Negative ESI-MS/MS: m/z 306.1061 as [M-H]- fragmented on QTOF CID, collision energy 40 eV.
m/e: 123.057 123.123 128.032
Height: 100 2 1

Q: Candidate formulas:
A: C15H15F2N3O2 (+0.5 ppm), C10H18F5N3S (-2.6 ppm), C9H20ClF2N3O4 (+7.6 ppm), C10H21F3NO4P (-8.6 ppm), C13H23ClNO3P (+9.7 ppm); 40 CHNOPSFCl formulas within 10 ppm
Q: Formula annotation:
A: C15H15F2N3O2
Q: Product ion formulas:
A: 123.057 C6H7N2O-
Q: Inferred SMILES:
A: Cc1ncn(CCC(=O)Nc2cc(F)cc(F)c2)c(=O)c1C
